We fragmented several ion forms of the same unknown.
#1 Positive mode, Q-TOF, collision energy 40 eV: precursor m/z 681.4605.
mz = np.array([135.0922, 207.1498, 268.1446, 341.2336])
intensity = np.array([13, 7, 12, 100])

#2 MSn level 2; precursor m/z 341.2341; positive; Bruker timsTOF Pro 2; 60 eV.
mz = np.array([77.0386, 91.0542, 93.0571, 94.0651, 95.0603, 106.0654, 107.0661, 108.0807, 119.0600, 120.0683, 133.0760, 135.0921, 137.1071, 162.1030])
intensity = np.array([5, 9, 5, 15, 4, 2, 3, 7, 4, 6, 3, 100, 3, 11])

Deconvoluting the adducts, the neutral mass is 340.2266 from 681.4605 as [2M+H]+; 340.2268 from 341.2341 as [M+H]+.
{"formula": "C20H28N4O", "fragments": "from the [M+H]+ precursor, 162.1030 C9H12N3+; 135.0921 C8H11N2+; 108.0807 C7H10N+; 94.0651 C6H8N+; 91.0542 C7H7+", "name": "N,N-diethyl-4-{[(1-methyl-4,5,6,7-tetrahydro-1H-indazol-4-yl)amino]methyl}benzamide", "smiles": "CCN(CC)C(=O)c1ccc(CNC2CCCc3c2cnn3C)cc1"}
